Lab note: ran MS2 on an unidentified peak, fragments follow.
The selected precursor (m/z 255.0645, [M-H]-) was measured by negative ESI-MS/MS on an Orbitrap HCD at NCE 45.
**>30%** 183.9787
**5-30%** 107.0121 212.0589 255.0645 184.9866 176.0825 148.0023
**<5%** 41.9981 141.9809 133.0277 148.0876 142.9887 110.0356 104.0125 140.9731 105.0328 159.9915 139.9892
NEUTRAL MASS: 256.0727
PRECURSOR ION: C10H12ClN4O2-
FRAGMENTS: 184.9866 C5H2ClN4O2-, 183.9787 C5HClN4O2-, 148.0023 C5N4O2-, 41.9981 CNO-
DIAGNOSTIC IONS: 41.9981 = cyanate
FORMULA: C10H13ClN4O2
RDBE: 6
CLASS: Imidazopyrimidines / Purines and purine derivatives
GROUPS: imidazole; pyrimidine; aryl chloride
SMILES: c1(Cl)nc2c([nH]1)c(=O)[nH]c(=O)n2CCCCC
